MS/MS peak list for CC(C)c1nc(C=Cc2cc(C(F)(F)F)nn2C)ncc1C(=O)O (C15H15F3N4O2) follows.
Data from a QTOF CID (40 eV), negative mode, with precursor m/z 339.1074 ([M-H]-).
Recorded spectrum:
m/z 295.1171: 5 <C14H14F3N4->; 267.0857: 100 <C12H10F3N4->; 253.0707: 13 <C11H8F3N4->; 226.0605: 3; 173.0329: 3 <C7H4F3N2->; 155.0424: 4 <C7H5F2N2->; 149.0322: 3 <C5H4F3N2->; 135.0172: 9 <C4H2F3N2->; 79.0287: 3 <C4H3N2->
